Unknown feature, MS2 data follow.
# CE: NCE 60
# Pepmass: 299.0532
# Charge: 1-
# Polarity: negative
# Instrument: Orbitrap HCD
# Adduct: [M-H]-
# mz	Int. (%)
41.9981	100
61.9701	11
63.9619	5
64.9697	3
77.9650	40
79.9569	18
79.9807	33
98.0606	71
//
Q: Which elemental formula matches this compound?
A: C12H16N2O3S2
Q: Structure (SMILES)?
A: O=C(CC1CC1)NS(=O)(=O)N1CCc2sccc2C1
